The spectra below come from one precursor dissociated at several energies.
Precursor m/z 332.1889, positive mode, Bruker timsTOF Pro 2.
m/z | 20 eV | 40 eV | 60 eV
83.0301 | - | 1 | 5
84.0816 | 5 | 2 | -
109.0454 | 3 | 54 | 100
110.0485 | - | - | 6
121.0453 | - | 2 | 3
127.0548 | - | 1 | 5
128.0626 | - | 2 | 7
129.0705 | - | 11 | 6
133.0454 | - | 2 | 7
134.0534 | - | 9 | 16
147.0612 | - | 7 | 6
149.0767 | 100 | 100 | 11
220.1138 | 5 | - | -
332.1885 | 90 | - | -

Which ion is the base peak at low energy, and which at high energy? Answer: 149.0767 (C10H10F+) and 109.0454 (C7H6F+), respectively.
{"adduct": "[M+H]+", "fragments": "149.0767 C10H10F+, 134.0534 C9H7F+, 109.0454 C7H6F+", "formula": "C17H22FN5O", "smiles": "CC(C)c1nnnn1CC(=O)N(C)C(c1ccc(F)cc1)C1CC1", "name": "N-[cyclopropyl(4-fluorophenyl)methyl]-N-methyl-2-[5-(propan-2-yl)-1H-1,2,3,4-tetrazol-1-yl]acetamide"}
